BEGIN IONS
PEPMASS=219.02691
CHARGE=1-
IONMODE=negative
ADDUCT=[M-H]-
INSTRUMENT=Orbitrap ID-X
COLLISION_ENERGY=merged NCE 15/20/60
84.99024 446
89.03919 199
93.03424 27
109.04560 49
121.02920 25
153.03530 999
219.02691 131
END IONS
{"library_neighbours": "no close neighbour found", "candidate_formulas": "C5H6F2N6S (-0.4 ppm), C7H12N2O2S2 (+0.8 ppm), C6H12Cl2F2N2 (-1.7 ppm), C15H8S (-2.2 ppm), C9H7F3O3 (-2.5 ppm); 9 CHNOPSFCl formulas within 5 ppm", "formula": "C9H7F3O3", "fragments": "153.03530 C8H6FO2-, 89.03919 C7H5-, 84.99024 CF3O-", "groups": "carboxylic acid; benzene ring; trifluoromethyl", "smiles": "O=C(O)c1ccc(COC(F)(F)F)cc1", "name": "4-[(TRIFLUOROMETHOXY)METHYL]BENZOIC ACID"}
